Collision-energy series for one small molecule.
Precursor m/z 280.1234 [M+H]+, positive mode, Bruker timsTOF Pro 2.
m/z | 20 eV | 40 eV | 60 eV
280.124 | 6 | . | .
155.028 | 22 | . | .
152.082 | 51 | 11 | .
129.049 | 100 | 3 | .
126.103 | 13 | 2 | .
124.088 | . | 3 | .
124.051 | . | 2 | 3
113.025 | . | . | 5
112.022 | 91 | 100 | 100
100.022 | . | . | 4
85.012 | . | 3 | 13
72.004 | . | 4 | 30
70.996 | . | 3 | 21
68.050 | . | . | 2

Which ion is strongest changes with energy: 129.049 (C5H9N2S+) at the low end, 112.022 (C5H6NS+) at the high end.
1. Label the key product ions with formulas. 155.028 C6H7N2OS+; 152.082 C7H10N3O+; 129.049 C5H9N2S+; 126.103 C6H12N3+; 112.022 C5H6NS+
2. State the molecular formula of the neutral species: C12H17N5OS
3. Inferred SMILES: CCc1nn(C)cc1NC(=O)NCc1nc(C)cs1
4. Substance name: 3-(3-ethyl-1-methyl-1H-pyrazol-4-yl)-1-[(4-methyl-1,3-thiazol-2-yl)methyl]urea
